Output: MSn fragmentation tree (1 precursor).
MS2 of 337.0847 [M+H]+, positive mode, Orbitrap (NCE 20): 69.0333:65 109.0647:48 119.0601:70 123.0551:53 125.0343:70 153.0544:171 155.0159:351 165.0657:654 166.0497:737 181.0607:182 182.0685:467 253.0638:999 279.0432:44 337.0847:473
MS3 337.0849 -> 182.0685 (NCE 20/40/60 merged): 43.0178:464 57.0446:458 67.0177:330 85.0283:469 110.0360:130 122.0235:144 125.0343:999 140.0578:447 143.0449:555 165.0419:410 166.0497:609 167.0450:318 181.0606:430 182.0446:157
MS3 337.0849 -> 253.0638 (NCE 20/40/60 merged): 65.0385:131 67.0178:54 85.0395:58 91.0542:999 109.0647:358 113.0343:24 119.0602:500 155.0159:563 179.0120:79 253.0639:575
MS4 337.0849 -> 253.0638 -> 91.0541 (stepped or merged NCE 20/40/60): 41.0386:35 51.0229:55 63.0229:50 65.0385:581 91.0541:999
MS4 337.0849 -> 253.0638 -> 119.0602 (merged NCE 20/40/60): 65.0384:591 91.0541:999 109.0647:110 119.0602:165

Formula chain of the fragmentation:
C15H17N2O5S+ -(C7H7O2S)-> C8H10N2O3+
C15H17N2O5S+ -(C4H4O2)-> C11H13N2O3S+ -(C4H6N2O3S)-> C7H7+
Top-ranked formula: C15H16N2O5S
Output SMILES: CC(=O)c1c(NNS(=O)(=O)c2ccc(C)cc2)oc(C)cc1=O
